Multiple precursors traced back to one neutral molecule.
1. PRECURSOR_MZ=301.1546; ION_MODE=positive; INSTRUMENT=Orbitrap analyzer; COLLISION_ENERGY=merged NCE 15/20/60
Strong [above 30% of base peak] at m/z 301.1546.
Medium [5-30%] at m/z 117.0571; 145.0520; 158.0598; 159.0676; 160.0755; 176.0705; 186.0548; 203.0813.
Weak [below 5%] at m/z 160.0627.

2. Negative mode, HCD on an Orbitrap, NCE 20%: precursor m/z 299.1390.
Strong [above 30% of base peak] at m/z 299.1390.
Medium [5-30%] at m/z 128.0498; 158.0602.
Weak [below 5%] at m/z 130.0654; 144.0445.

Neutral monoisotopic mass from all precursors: 300.1473 from 301.1546 as [M+H]+, 300.1463 from 299.1390 as [M-H]-.
- Neutral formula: C17H20N2O3
- Annotate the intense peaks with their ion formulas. from the [M+H]+ precursor, 186.0548 C11H8NO2+; 160.0755 C10H10NO+; 159.0676 C10H9NO+; 158.0598 C10H8NO+; 145.0520 C9H7NO+
- Structure, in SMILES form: COc1ccc2nccc(C(=O)NCC3CCOCC3)c2c1
